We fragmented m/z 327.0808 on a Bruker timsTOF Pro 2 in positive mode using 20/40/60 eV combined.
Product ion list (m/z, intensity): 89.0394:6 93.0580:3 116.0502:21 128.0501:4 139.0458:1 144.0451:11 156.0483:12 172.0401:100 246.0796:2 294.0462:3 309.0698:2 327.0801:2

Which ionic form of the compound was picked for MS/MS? [M+H]+
Molecular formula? C17H14N2O3S
Structural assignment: c1(S(C)=O)cccc(NC(=O)c2c[nH]c3ccccc3c2=O)c1
